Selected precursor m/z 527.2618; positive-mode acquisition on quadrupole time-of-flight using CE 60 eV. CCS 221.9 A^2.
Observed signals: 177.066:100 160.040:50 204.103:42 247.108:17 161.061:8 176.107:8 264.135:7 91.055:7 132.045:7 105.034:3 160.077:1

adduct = [2M+H]+
formula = C13H17N3O3
name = {[4-(morpholine-4-carbonyl)phenyl]methyl}urea
smiles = NC(=O)NCc1ccc(C(=O)N2CCOCC2)cc1
